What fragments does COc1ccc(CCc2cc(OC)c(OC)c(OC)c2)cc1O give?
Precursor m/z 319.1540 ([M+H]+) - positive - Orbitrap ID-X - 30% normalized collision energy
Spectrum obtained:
mass: 91.054 95.049 119.049 137.060 151.075 167.070 180.078 181.086 195.102
rel. int.: 7 3 10 14 100 2 13 5 49
